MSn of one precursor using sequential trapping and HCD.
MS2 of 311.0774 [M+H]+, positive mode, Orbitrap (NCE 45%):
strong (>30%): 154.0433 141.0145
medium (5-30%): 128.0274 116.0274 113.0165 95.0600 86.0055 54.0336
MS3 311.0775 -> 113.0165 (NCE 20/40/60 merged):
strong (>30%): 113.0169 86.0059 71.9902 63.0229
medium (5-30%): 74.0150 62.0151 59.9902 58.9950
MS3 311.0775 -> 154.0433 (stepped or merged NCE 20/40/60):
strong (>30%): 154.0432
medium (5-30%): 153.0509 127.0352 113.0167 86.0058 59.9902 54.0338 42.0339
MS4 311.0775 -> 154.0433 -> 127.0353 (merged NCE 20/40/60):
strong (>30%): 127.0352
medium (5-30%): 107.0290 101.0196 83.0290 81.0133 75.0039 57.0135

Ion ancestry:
C13H13F2N4OS+ -(C9H8F2N2O)-> C4H5N2S+
C13H13F2N4OS+ -(C7H5F2NO)-> C6H8N3S+
{"formula": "C13H12F2N4OS", "smiles": "Cc1nnc(N2CC(NC(=O)c3c(F)cccc3F)C2)s1"}
